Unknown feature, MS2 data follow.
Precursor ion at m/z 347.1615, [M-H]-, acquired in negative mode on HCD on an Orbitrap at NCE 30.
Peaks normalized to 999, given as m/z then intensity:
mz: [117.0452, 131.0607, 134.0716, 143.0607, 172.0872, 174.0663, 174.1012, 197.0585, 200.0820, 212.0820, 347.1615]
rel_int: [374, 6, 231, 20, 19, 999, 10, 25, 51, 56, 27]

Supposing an [M-H]- ion, M works out to 347.1615 + 1.0073 = 348.1688 Da.
Mass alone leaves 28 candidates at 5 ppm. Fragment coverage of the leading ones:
C14H20F4N6 +0.6 ppm, 36%
C19H20N6O -3.1 ppm, 99%
C12H25N6O4P +3.7 ppm, 35%
C11H22ClFN10 -3.9 ppm, 97%
C13H24F4N2O4 +4.5 ppm, 64%
C19H20N6O was retained as the molecular formula: -3.1 ppm, RDBE 13, best fragment agreement.
Sub-formulas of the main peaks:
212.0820 C12H10N3O-, loss of C7H9N3
200.0820 C11H10N3O-, loss of C8H9N3
174.0663 C9H8N3O-, loss of C10H11N3
134.0716 C7H8N3-, loss of C12H11N3O
117.0452 C7H5N2-, loss of C12H14N4O
Cleavage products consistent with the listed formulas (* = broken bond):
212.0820 *CC(C*)N(C)C(=O)c1n[nH]c2ccccc12
174.0663 *N(C)C(=O)c1n[nH]c2ccccc12
134.0716 *N(*)c1cc2c(nn1)CCC2
117.0452 *c1n[nH]c2ccccc12
The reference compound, CN(C(=O)c1n[nH]c2ccccc12)C1CN(c2cc3c(nn2)CCC3)C1, has the formula C19H20N6O.
